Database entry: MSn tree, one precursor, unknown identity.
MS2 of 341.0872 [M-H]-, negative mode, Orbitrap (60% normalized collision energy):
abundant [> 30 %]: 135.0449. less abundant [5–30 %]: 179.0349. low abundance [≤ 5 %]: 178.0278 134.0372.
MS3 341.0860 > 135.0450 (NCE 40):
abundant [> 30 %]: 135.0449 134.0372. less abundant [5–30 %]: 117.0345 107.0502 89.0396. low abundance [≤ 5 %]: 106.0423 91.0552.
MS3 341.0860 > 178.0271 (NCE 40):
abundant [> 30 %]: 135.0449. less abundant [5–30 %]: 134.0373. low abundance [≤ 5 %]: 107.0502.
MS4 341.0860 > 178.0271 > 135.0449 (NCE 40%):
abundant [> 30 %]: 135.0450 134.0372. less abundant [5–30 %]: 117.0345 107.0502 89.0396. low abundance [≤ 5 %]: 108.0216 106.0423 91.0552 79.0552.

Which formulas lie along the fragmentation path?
C15H17O9- -(C7H10O7)-> C8H7O2-
C15H17O9- -(C6H11O5)-> C9H6O4-
Q: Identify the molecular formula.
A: C15H18O9
Q: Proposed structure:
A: O=C(O)C=Cc1ccc(O)c(OC2OC(CO)C(O)C(O)C2O)c1
Q: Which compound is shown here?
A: Caffeic acid 3-glucoside
